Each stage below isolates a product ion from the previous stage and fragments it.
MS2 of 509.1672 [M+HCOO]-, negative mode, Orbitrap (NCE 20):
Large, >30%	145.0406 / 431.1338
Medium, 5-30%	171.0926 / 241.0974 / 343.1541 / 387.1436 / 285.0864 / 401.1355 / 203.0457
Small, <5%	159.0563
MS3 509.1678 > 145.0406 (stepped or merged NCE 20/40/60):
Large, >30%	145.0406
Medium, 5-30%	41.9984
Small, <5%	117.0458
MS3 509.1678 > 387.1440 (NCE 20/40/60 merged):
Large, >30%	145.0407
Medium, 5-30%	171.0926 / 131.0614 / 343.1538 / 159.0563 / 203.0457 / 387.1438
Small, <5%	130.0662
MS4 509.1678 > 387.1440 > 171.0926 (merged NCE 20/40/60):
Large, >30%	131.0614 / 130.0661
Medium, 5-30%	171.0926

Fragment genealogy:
C25H25N4O8- -(C17H20N2O7)-> C8H5N2O-
What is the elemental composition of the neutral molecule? C24H24N4O6
How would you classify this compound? Carboxylic acids and derivatives / Amino acids, peptides, and analogues
Structure, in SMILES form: COC(=O)C(CC1(O)c2ccccc2N2C(=O)C(C)(C)N(O)C21)n1cnc2ccccc2c1=O
Annotated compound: Tryptoquivaline R
